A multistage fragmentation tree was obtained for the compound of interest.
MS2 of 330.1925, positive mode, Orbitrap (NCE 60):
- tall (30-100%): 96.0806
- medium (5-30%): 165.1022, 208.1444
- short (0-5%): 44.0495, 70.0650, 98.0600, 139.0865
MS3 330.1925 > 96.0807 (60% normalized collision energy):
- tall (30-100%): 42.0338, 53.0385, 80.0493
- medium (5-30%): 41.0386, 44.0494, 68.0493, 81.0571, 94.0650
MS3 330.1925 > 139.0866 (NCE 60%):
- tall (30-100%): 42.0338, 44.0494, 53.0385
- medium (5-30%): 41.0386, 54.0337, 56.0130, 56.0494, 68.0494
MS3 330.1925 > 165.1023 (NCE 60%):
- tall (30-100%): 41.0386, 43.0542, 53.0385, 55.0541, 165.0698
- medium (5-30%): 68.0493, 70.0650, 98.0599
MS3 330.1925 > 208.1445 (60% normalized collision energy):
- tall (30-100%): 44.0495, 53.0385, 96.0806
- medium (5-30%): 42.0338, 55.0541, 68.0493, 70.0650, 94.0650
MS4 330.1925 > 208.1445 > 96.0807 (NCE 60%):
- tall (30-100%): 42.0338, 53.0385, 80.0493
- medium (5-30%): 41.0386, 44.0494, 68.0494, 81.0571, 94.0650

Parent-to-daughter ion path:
C17H24N5O2+ -(C11H14N4O2)-> C6H10N+
C17H24N5O2+ -(C10H13N3O)-> C7H11N2O+
C17H24N5O2+ -(C8H11N3O)-> C9H13N2O+
C17H24N5O2+ -(C6H6N2O)-> C11H18N3O+ -(C5H8N2O)-> C6H10N+
Which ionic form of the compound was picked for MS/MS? [M+H]+. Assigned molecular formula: C17H23N5O2. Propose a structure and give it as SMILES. CC(C)c1nnc(C2CCN(CC(=O)Nc3cccnc3)CC2)o1.
